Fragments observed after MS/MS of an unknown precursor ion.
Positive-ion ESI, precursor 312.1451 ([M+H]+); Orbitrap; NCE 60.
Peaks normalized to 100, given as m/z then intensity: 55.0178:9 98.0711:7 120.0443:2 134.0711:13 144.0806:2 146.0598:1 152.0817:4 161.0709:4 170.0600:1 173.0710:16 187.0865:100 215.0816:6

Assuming [M+H]+, what neutral mass results? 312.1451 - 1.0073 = 311.1378 Da.
Formula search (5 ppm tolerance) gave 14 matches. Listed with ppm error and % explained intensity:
C16H17N5O2 -1.3 ppm, 100%
C11H18ClN9 +1.5 ppm, 95%
C13H18FN5O3 -5.0 ppm, 96%
The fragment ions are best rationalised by C16H17N5O2 (delta -1.3 ppm, RDBE 11).
The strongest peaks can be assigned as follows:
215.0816 C12H11N2O2+, loss of C4H7N3
187.0865 C11H11N2O+, loss of C5H7N3O
173.0710 C10H9N2O+, loss of C6H9N3O
161.0709 C9H9N2O+, loss of C7H9N3O
134.0711 C7H8N3+, loss of C9H10N2O2
98.0711 C4H8N3+, loss of C12H10N2O2
55.0178 C3H3O+, loss of C13H15N5O
Suggested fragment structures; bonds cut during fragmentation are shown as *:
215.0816 *C(=O)CCCc1nc(=O)c2ccccc2[nH]1
187.0865 *CCCc1nc(=O)c2ccccc2[nH]1
173.0710 *CCc1nc(=O)c2ccccc2[nH]1
161.0709 *Cc1nc(=O)c2ccccc2[nH]1
Compound: c1cccc2[nH]c(CCCC(=O)Nc3cnn(C)c3)nc(=O)c12; Formula: C16H17N5O2
